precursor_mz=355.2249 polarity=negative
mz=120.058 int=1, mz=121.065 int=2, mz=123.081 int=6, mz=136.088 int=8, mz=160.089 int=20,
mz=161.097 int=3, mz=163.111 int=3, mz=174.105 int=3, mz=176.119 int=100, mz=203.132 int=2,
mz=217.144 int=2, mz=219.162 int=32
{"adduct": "[M-H]-", "formula": "C19H28N6O", "rdbe": "9", "smiles": "c1(C2CN(C(=O)Cn3nc(C)cc3C)CC2C2CC2)nc(C(C)C)n[nH]1", "instrument": "Bruker timsTOF Pro 2", "collision_energy": "60 eV", "ccs": "205.8"}
